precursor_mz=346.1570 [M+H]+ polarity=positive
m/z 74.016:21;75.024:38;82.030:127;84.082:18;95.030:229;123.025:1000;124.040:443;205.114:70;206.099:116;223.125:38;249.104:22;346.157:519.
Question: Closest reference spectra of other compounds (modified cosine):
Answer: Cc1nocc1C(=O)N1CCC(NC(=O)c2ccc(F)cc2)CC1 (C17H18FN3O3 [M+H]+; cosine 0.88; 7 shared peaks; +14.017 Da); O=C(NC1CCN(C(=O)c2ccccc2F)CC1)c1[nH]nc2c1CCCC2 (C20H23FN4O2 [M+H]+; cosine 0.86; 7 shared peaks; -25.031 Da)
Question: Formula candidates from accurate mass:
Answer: C12H26Cl2FN5O (-0.3 ppm), C10H22ClF2N7O2 (+1.6 ppm), C18H20FN3O3 (+2.5 ppm); 58 CHNOPSFCl formulas within 10 ppm
Question: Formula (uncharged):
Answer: C18H20FN3O3
Question: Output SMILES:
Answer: Cc1noc(C)c1C(=O)NC1CCN(C(=O)c2ccccc2F)CC1
Question: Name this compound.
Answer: N-[1-(2-fluorobenzoyl)piperidin-4-yl]-3,5-dimethyl-1,2-oxazole-4-carboxamide
Question: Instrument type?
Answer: Bruker timsTOF Pro 2
Question: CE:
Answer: 20/40/60 eV combined
Question: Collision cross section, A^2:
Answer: 184.4
